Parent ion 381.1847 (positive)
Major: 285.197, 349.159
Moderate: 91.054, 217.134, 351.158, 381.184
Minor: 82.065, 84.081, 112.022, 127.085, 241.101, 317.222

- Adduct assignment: [M+H]+
- Give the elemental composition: C19H28N2O4S
- Which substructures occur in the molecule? amide; methoxy; sulfonamide; benzene ring; piperidine
- Resolved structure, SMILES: COC1(CC(=O)NC2CCN(S(=O)(=O)Cc3ccccc3)CC2)CCC1
- Which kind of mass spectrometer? Bruker timsTOF Pro 2
- Which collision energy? 20 eV
- Collision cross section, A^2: 186.9
